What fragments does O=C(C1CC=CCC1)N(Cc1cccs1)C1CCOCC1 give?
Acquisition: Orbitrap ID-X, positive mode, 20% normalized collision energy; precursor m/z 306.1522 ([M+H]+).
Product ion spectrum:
81.0694 4
97.0102 100
114.0909 42
222.1488 5
306.1526 11
